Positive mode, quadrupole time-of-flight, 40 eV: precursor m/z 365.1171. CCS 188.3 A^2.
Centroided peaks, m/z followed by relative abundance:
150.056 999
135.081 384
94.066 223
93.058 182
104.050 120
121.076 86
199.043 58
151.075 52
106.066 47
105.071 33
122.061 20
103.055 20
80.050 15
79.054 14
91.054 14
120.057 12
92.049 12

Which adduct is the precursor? [M+H]+
Neutral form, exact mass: 364.1093
Ion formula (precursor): C17H21N2O5S+
Which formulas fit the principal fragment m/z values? 150.056 C8H8NO2+, 135.081 C9H11O+, 94.066 C6H8N+
Fragment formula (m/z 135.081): C9H11O+
What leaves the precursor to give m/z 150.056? C9H13NO3S
Provide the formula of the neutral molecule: C17H20N2O5S
Degrees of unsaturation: 9
List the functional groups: carboxylic acid, methoxy, sulfonamide, benzene ring, pyridine
Annotated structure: COc1cc(C)c(S(=O)(=O)NC(Cc2ccncc2)C(=O)O)cc1C
